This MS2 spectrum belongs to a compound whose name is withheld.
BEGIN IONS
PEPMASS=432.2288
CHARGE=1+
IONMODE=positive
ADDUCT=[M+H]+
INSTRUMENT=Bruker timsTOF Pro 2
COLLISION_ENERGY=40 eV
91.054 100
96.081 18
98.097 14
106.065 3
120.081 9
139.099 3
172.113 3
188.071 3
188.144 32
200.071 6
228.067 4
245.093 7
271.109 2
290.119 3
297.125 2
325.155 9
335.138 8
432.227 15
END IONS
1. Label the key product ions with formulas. 188.144 C13H18N+, 96.081 C6H10N+, 91.054 C7H7+
2. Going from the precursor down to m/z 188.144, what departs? C13H12N2O3
3. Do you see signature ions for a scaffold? 91.054 = benzyl/tropylium
4. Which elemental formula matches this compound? C26H29N3O3
5. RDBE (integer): 14
6. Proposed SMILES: CC1CC(NC(=O)COc2ccc(Oc3ccccn3)cc2)CCN1Cc1ccccc1
7. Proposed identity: N-(1-benzyl-2-methylpiperidin-4-yl)-2-[4-(pyridin-2-yloxy)phenoxy]acetamide
